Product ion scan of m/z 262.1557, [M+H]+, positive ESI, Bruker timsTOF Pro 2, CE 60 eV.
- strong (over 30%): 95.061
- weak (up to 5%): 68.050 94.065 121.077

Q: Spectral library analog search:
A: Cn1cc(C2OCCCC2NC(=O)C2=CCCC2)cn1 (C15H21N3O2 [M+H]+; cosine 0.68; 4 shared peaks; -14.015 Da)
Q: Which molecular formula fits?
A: C14H19N3O2
Q: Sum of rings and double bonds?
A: 7
Q: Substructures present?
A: imide, pyrazole
Q: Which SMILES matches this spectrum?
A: Cn1cc(CC2CC(=O)N(C3CCCC3)C2=O)cn1
